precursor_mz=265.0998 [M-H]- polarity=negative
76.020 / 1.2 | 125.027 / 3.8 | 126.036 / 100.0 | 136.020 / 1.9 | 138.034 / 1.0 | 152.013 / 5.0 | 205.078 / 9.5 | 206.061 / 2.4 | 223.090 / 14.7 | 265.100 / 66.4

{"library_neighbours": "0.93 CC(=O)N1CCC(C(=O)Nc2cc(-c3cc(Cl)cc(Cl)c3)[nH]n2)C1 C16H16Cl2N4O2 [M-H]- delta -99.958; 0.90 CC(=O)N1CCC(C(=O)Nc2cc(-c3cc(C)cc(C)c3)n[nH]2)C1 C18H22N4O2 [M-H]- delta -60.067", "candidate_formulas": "C13H15FN2O3 (+1.5 ppm), C8H19ClN6S (-3.6 ppm), C7H16FN6O2P (+5.4 ppm); 21 CHNOPSFCl formulas within 10 ppm", "formula": "C13H15FN2O3", "fragments": "223.090 C11H12FN2O2-, 205.078 C11H10FN2O-, 126.036 C6H5FNO-", "neutral_losses": "C2H2O (ketene) to 223.090", "groups": "amide; phenol; benzene ring; pyrrolidine; aryl fluoride", "smiles": "CC(=O)N1CCC(C(=O)Nc2cccc(F)c2O)C1", "instrument": "Bruker timsTOF Pro 2", "collision_energy": "stepped 20/40/60 eV", "ccs": "161.3"}
